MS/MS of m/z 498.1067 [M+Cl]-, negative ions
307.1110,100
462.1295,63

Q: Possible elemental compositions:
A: C22H23F2N3O4S (-0.9 ppm), C18H27Cl2N5O5 (-3.5 ppm), C24H25Cl2F2N3 (-4.4 ppm); 146 CHNOPSFCl formulas within 5 ppm
Q: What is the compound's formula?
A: C22H23F2N3O4S
Q: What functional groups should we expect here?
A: amide; sulfone; benzene ring; indole; aryl fluoride
Q: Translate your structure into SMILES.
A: CCN(CC)C(=O)Cn1cc(S(=O)(=O)CC(=O)Nc2ccc(F)cc2F)c2ccccc21
Q: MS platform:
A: Orbitrap ID-X
Q: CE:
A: 20% (normalized)
